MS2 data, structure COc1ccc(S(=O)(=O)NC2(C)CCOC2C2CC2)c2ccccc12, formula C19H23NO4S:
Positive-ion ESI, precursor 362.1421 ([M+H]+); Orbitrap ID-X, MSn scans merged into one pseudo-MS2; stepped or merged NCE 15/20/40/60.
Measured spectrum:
#m/e;Height %;label
125.0958;100.0;C8H13O+
69.0333;51.5;C4H5O+
173.0597;31.4;
221.0269;26.5;C11H9O3S+
175.0754;24.7;
124.1119;22.9;C8H14N+
41.0386;21.8;C3H5+
43.0178;18.4;C2H3O+
157.0647;18.4;C11H9O+
145.0647;18.0;C10H9O+
114.0464;14.4;C9H6+
81.0697;14.2;C6H9+
142.0412;11.3;C10H6O+
55.0541;7.6;C4H7+
107.0854;7.3;C8H11+
128.0619;5.3;C10H8+
130.0412;4.8;
127.0541;4.7;C10H7+
79.0540;4.7;C6H7+
132.0569;4.5;
